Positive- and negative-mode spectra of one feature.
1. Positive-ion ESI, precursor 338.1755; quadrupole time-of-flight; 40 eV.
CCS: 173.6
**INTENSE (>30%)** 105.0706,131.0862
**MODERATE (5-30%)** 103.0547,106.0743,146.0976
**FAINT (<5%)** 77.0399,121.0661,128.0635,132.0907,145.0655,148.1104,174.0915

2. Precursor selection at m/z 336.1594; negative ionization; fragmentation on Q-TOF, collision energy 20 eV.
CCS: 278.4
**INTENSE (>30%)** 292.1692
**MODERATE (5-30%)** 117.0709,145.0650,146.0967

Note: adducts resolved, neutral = 337.1682 from 338.1755 as [M+H]+; 337.1667 from 336.1594 as [M-H]-.
Elemental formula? C21H23NO3. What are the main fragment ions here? from the [M-H]- precursor, 292.1692 C20H22NO-, 146.0967 C10H12N-, 145.0650 C10H9O-, 117.0709 C9H9-. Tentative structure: CC(CC(=O)N1CCCc2ccccc2C1)(C(=O)O)c1ccccc1.
